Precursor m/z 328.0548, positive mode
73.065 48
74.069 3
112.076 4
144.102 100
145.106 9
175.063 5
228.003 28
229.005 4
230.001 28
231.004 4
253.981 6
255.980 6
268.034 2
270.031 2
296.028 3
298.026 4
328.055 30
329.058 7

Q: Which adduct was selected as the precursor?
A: [M+H]+
Q: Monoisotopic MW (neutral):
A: 327.0470
Q: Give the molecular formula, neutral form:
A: C14H18BrNO3
Q: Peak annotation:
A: 228.003 C9H11BrNO+, 144.102 C7H14NO2+, 73.065 C4H9O+
Q: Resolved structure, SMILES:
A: c12cc(Br)ccc1OCCN(C(=O)C(CC)OC)C2
Q: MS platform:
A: Bruker timsTOF Pro 2
Q: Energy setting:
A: 20 eV
Q: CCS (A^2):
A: 163.5
